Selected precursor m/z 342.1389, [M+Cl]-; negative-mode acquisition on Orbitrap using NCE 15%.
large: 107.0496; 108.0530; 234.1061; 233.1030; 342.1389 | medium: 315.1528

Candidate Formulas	C16H22FN3O2 (-0.3 ppm), C11H23ClFN7 (+2.4 ppm), C9H22FN9S (-2.6 ppm), C19H21N3O (+3.4 ppm), C9H19F2N9O (+4.7 ppm); 9 CHNOPSFCl formulas within 5 ppm
Formula	C16H22FN3O2
Smiles	O=C(Nc1ccccc1F)NC1CCN(C2CCOCC2)C1
Name	1-(2-Fluorophenyl)-3-[1-(oxan-4-yl)pyrrolidin-3-yl]urea
